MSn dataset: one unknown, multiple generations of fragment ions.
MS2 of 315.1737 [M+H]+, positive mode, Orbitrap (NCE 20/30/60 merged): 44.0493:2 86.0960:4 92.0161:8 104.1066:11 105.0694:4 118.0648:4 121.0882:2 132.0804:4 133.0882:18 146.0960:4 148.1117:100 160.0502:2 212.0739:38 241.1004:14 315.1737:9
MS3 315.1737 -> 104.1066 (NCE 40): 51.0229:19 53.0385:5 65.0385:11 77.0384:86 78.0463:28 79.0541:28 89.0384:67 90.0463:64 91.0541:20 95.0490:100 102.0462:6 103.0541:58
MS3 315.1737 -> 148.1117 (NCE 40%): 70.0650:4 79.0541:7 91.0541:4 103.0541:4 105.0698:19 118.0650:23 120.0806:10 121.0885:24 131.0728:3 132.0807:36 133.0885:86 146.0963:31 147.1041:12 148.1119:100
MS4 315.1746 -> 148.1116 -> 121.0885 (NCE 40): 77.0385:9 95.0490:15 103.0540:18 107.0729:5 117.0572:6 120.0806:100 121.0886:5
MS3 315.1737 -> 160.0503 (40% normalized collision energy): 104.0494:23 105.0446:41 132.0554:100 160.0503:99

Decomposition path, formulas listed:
C15H27N2O3S+ -(C10H13NO2S)-> C5H14NO+
C15H27N2O3S+ -(C5H13NO3S)-> C10H14N+ -(C2H3)-> C8H11N+
Question: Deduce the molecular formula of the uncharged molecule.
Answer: C15H26N2O3S
Question: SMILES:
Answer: C(C)(C)(O)CCNC(C)c1ccc(S(=O)(=O)N(C)C)cc1
